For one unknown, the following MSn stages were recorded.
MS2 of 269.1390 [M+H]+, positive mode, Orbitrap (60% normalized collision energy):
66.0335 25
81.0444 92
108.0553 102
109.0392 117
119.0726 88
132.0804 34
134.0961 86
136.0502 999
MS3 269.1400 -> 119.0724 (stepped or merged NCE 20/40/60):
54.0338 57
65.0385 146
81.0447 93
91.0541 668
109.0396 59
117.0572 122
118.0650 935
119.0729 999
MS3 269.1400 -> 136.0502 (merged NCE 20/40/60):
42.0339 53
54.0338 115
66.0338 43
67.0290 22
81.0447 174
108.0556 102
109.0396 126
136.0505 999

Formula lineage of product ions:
C15H17N4O+ -(C7H8N3O)-> C8H9N+
C15H17N4O+ -(C9H11N)-> C6H6N3O+
FORMULA	C15H16N4O
SMILES	Cc1ccc2c(c1)CCN2C(=O)Nc1cnc(C)nc1
